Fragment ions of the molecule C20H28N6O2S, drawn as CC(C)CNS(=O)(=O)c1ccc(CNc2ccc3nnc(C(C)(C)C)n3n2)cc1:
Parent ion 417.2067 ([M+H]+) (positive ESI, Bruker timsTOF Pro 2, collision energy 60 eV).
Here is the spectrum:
mzs = [89.0396, 90.0470, 91.0547, 106.0659, 121.0519, 149.0707, 161.0837, 162.1289, 224.0948, 225.1020, 264.1259, 266.1411, 280.1567, 281.1644, 305.0822, 361.1452, 387.1612, 401.1766]
intensities = [191, 147, 173, 419, 187, 409, 145, 480, 442, 849, 128, 999, 800, 609, 127, 164, 215, 588]
Collision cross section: 207.2
